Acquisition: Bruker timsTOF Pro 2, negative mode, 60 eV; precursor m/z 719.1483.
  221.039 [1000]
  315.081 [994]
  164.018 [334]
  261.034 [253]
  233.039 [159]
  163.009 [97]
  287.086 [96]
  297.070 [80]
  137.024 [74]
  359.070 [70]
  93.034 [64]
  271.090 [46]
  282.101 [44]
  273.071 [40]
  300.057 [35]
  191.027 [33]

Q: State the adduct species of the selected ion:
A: [2M-H]-
Q: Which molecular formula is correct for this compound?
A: C17H16N2O5S
Q: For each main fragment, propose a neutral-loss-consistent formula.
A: 297.070 C16H13N2O2S-, 287.086 C15H15N2O2S-, 221.039 C10H9N2O2S-, 164.018 C8H6NOS-, 137.024 C7H5O3-
Q: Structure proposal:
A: c1cc2c(cc1C(=O)N(C)Cc1cc(C(=O)O)c(C)o1)NC(=O)CS2
